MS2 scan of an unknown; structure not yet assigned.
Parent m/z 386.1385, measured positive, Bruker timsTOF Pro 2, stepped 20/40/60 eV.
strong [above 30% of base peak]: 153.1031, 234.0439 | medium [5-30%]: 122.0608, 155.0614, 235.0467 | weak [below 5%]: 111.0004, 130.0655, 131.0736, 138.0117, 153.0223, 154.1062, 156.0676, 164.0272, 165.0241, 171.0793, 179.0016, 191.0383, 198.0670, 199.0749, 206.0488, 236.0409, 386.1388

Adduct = [M+H]+
Formula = C19H20ClN5O2
Smiles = COc1cccc(CN(C)C(=O)Nc2nn(-c3ccccc3Cl)cc2C)n1
Name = 3-[1-(2-chlorophenyl)-4-methyl-1H-pyrazol-3-yl]-1-[(6-methoxypyridin-2-yl)methyl]-1-methylurea
